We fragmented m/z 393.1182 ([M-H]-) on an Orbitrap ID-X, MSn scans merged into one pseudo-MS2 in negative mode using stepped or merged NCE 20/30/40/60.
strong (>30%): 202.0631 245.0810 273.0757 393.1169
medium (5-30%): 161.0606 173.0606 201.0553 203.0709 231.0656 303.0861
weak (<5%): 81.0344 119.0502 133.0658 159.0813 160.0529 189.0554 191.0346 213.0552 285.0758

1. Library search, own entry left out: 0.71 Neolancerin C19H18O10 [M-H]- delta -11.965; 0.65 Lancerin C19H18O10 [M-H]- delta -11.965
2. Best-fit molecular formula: C19H22O9
3. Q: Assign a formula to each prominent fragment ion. 273.0757 C15H13O5-, 245.0810 C14H13O4-, 202.0631 C12H10O3-
4. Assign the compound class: Organic oxygen compounds > Organooxygen compounds > Carbohydrates and carbohydrate conjugates
5. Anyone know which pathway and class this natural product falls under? Polyketides; Chromanes
6. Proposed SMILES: O1C(CO)C(O)C(O)C(O)C1c1c(O)cc(C)c2c(=O)cc(CC(C)=O)oc12
7. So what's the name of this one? Aloeresin B
